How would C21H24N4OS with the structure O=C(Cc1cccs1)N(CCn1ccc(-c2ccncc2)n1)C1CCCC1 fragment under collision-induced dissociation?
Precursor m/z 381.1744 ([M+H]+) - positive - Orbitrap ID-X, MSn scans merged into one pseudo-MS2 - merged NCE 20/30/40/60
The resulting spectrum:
44.0495(76),53.0385(77),69.0698(97),91.0541(143),97.0106(741),117.0572(195),118.0650(140),146.0712(556),168.0478(928),236.1103(999),257.1758(49),381.1741(504)
